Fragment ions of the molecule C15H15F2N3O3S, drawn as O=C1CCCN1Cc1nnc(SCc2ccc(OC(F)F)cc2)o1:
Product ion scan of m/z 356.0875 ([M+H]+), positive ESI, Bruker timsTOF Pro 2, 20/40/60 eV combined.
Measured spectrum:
{356.088, 3} (C15H16F2N3O3S+)
{336.082, 10} (C15H15FN3O3S+)
{174.092, 3}
{157.047, 95} (C8H7F2O+)
{126.056, 3}
{107.050, 100}
{98.061, 3} (C5H8NO+)
{77.039, 5} (C6H5+)
CCS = 176.5
